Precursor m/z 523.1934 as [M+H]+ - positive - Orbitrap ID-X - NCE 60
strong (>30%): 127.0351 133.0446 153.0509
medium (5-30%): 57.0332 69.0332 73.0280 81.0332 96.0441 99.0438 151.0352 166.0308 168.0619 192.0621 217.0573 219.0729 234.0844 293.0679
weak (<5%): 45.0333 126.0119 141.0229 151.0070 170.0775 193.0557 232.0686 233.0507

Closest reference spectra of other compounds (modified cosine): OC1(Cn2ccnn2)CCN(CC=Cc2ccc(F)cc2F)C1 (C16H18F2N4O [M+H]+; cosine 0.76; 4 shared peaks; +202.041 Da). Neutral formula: C23H28F2N6O4S. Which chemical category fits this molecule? Triazolopyrimidines. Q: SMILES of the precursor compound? CCCSc1nc(NC2CC2c2ccc(F)c(F)c2)c2nnn(C3CC(OCCO)C(O)C3O)c2n1. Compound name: Ticagrelor.
